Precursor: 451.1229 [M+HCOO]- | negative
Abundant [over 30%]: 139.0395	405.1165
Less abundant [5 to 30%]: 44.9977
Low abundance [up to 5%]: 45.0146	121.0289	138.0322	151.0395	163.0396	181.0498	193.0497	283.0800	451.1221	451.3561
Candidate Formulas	C26H24Cl2 (-2.0 ppm), C14H26ClF2N2O5P (+2.7 ppm), C20H22O9 (-4.1 ppm); 93 CHNOPSFCl formulas within 5 ppm
Formula	C20H22O9
Fragments	405.1165 C20H21O9-; 181.0498 C9H9O4-; 139.0395 C7H7O3-; 138.0322 C7H6O3-; 121.0289 C7H5O2-; 44.9977 CHO2-
Neutral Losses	CH2O2 (formic acid from the adduct) to 405.1165
Np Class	Shikimates and Phenylpropanoids; Phenolic acids (C6-C1)
Smiles	O=C(OCC1OC(Oc2ccc(O)cc2CO)C(O)C(O)C1O)c1ccccc1
Name	Nigracin
Main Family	Salicaceae
Instrument	Orbitrap ID-X
Collision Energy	15% (normalized)
